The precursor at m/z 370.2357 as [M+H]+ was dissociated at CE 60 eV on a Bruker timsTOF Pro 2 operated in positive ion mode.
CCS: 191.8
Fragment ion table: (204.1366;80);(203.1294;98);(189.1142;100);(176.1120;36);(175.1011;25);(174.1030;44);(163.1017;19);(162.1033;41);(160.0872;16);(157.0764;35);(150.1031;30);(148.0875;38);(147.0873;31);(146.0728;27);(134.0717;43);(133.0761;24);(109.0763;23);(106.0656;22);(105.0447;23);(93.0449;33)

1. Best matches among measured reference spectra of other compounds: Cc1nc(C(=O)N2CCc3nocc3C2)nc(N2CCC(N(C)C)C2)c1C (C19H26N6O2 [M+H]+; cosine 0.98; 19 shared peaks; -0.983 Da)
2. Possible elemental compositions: C19H27N7O (+1.9 ppm), C18H32ClN5O (-3.0 ppm), C24H29F2N (+4.4 ppm), C14H33FN5O3P (-5.6 ppm); 34 CHNOPSFCl formulas within 10 ppm
3. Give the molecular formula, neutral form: C19H27N7O
4. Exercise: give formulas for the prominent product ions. 203.1294 C11H15N4+; 189.1142 C10H13N4+; 174.1030 C10H12N3+; 162.1033 C9H12N3+; 157.0764 C10H9N2+; 148.0875 C8H10N3+; 134.0717 C7H8N3+; 93.0449 C5H5N2+
5. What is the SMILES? Cc1nc(C(=O)N2CCn3nccc3C2)nc(N2CCC(N(C)C)C2)c1C
